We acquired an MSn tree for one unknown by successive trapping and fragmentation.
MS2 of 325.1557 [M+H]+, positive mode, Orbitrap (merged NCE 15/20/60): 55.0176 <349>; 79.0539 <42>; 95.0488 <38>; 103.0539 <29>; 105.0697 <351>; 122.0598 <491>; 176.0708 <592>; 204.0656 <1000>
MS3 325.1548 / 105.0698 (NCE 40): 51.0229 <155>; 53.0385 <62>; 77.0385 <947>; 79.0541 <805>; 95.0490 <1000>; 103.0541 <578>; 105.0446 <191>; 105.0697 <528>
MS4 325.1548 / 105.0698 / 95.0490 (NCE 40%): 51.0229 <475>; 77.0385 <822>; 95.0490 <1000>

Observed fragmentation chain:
C19H21N2O3+, minus C11H12N2O3 gives C8H9+
What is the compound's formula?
C19H20N2O3
Which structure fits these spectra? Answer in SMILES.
CC(NC(=O)CN1C(=O)CCOc2ccccc21)c1ccccc1
